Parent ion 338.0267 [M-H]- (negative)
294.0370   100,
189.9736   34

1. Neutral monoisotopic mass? 339.0332
2. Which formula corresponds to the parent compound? C15H14ClNO4S
3. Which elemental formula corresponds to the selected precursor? C15H13ClNO4S-
4. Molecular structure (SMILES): O=C(O)Cc1ccccc1CNS(=O)(=O)c1ccc(Cl)cc1
5. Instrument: Bruker timsTOF Pro 2
6. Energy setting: 20 eV
7. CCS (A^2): 251.9
